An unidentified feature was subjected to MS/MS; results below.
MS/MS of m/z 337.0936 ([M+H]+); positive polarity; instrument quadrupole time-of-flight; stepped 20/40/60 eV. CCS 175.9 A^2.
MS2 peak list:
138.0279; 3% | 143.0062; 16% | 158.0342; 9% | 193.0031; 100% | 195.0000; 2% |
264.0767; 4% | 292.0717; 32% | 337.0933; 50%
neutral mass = 336.0852
formula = C14H16ClF3N2O2
groups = amide, tertiary amine, benzene ring, morpholine, trifluoromethyl, aryl chloride
smiles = C(c1cc(Cl)cc(C(F)(F)F)c1)N1CC(C)OC(C(N)=O)C1
name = (6R)-4-{[3-chloro-5-(trifluoromethyl)phenyl]methyl}-6-methylmorpholine-2-carboxamide
